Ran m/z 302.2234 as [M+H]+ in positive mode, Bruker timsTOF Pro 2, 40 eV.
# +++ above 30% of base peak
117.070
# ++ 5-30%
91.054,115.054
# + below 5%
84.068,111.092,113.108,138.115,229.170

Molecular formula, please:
C18H27N3O
Structure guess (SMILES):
CCNC(=O)C(C)N1CCN(CC=Cc2ccccc2)CC1
